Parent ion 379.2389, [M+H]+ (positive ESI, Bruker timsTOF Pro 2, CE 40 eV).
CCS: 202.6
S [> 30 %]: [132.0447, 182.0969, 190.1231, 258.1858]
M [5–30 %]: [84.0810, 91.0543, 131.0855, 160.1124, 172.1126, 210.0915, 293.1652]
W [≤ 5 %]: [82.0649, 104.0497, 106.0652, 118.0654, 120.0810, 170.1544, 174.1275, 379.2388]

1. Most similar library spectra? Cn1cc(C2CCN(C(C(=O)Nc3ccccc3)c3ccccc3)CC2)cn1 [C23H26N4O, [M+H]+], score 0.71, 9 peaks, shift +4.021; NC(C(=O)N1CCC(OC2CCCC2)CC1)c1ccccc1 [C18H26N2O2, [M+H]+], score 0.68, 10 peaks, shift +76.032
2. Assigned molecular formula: C24H30N2O2
3. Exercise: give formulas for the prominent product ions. 258.1858 C17H24NO+, 210.0915 C14H12NO+, 190.1231 C12H16NO+, 182.0969 C13H12N+, 132.0447 C8H6NO+
4. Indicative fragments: 91.0543 = benzyl/tropylium, 84.0810 = tetrahydropyridinium (piperidine type)
5. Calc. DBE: 11
6. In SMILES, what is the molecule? O=C(Nc1ccccc1)C(c1ccccc1)N1CCC(OC2CCCC2)CC1
